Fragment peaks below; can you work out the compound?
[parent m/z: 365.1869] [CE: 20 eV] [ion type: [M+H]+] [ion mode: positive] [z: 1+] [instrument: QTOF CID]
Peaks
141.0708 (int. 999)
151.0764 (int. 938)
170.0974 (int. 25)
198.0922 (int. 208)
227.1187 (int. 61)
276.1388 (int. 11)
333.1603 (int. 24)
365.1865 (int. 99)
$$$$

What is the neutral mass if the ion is [M+H]+? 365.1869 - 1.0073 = 364.1796 Da.
Only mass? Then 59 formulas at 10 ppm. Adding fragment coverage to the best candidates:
C19H25FN2O4 -0.6 ppm, 100%
C15H24N8OS +0.7 ppm, 100%
C22H24N2O3 +2.6 ppm, 100%
Coverage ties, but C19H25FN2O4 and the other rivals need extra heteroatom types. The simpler C22H24N2O3 is right (+2.6 ppm; RDBE 12).
Fragment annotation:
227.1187 C14H15N2O+, loss of C8H10O2
198.0922 C13H12NO+, loss of C9H13NO2
151.0764 C9H11O2+, loss of C13H14N2O
141.0708 C11H9+, loss of C11H16N2O3
Result: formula C22H24N2O3, SMILES COc1ccc(CNC(=O)N(C)Cc2ccc3ccccc3c2)cc1OC
